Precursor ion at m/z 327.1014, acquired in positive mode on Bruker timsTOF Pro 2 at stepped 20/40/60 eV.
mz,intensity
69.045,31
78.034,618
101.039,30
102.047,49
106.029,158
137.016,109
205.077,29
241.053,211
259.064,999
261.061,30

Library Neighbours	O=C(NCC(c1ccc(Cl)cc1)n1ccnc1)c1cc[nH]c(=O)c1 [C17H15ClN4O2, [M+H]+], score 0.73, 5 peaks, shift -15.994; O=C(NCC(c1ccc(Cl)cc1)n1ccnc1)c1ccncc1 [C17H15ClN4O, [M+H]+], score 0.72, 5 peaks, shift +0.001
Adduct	[M+H]+
Candidate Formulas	C17H15ClN4O (+2.1 ppm), C8H16F5N4O2P (+3.1 ppm), C14H18F4O2S (-6.9 ppm), C14H15FN2O6 (+8.3 ppm); 75 CHNOPSFCl formulas within 10 ppm
Formula	C17H15ClN4O
Fragments	259.064 C14H12ClN2O+; 241.053 C14H10ClN2+; 137.016 C8H6Cl+; 106.029 C6H4NO+; 78.034 C5H4N+
Groups	amide; benzene ring; pyridine; imidazole; aryl chloride
Smiles	O=C(NCC(c1ccc(Cl)cc1)n1ccnc1)c1ccccn1
